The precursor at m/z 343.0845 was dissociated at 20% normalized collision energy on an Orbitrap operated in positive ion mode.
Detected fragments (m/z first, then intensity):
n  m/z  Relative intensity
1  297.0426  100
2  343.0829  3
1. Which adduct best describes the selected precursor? [M+H]+
2. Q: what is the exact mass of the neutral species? 342.0771
3. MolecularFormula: C18H15ClN2O3
4. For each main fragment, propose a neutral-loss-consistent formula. 297.0426 C16H10ClN2O2+
5. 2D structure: C(C)OC(=O)c1c(N)c(C(=O)c2ccc(Cl)cc2)n2ccccc12
